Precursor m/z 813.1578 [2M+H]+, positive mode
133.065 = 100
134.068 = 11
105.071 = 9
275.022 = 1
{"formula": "C19H19ClN2O4S", "groups": "amide; sulfonamide; benzene ring; aryl chloride", "smiles": "O=C(NC1CCOc2ccccc21)c1ccc(Cl)c(S(=O)(=O)NC2CC2)c1", "name": "4-chloro-3-(cyclopropylsulfamoyl)-N-(3,4-dihydro-2H-1-benzopyran-4-yl)benzamide", "instrument": "Bruker timsTOF Pro 2", "collision_energy": "60 eV", "ccs": "280.3"}
